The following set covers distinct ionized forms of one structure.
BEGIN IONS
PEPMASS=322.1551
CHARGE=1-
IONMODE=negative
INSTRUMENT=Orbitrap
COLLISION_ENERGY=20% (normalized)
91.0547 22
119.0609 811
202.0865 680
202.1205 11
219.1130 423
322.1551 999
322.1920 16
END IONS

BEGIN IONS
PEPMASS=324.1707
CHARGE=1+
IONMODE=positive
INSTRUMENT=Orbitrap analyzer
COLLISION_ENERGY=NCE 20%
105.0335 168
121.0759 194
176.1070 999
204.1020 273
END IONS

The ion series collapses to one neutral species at 323.1624 from 322.1551 as [M-H]-, 323.1634 from 324.1707 as [M+H]+.
Formula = C19H21N3O2
Fragments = from the [M+H]+ precursor, 204.1020 C12H14NO2+, 176.1070 C11H14NO+, 121.0759 C7H9N2+, 105.0335 C7H5O+
Smiles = N(N=Cc1ccccc1)C(=O)C(NC(=O)c1ccccc1)C(C)C
